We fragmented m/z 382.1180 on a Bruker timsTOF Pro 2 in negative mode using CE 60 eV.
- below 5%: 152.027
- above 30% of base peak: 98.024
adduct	[M+HCOO]-
formula	C16H20ClN3O3
fragments	152.027 C8H7ClN-, 98.024 C4H4NO2-
groups	amide; benzene ring; aryl chloride
smiles	CC(=O)NCCNC(=O)CCC(=O)N1CCc2c(Cl)cccc21
